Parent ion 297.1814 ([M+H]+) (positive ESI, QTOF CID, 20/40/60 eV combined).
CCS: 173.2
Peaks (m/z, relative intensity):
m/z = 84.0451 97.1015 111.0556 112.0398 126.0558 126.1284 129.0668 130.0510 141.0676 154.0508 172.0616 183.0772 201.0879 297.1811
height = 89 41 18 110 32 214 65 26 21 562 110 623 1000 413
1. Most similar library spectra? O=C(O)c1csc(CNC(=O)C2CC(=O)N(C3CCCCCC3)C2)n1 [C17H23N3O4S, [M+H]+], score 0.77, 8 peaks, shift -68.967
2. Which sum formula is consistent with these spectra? C15H24N2O4
3. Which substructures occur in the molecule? carboxylic acid; amide; lactam
4. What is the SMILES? O=C(O)CCNC(=O)C1CC(=O)N(C2CCCCCC2)C1
